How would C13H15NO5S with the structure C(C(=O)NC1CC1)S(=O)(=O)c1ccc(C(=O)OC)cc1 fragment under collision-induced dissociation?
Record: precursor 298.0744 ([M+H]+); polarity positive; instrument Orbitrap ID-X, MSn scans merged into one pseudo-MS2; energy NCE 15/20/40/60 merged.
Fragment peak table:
          m/z    height (%)    assignment
-----------------------------------------
      41.0385             3         C3H5+
      42.0337             2        C2H4N+
      58.0649           100        C3H8N+
      61.0105             3
      81.0332             7        C5H5O+
      90.0463             4         C7H6+
      95.0489             3        C6H7O+
     103.0176             5        C7H3O+
     111.0438             4
     120.0203             4       C7H4O2+
     135.0439             6       C8H7O2+
     199.0058             4      C8H7O4S+
